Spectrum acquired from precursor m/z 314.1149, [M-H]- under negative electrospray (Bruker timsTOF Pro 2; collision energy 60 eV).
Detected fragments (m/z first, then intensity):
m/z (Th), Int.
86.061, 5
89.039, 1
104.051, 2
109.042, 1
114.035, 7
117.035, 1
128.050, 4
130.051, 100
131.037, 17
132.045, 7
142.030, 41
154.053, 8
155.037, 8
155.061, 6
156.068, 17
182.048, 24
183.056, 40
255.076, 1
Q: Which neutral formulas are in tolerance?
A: C16H17N3O4 (+0.9 ppm), C9H14F5N7 (-2.9 ppm), C11H23FNO6P (-8.0 ppm), C14H16F3N3O2 (+8.6 ppm); 44 CHNOPSFCl formulas within 10 ppm
Q: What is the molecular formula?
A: C16H17N3O4
Q: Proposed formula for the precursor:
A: C16H16N3O4-
Q: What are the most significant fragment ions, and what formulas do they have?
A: 183.056 C11H7N2O-; 142.030 C9H4NO-; 130.051 C5H8NO3-
Q: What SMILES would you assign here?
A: O=C(O)C1COCCN1C(=O)Cc1ccc(-n2cccn2)cc1
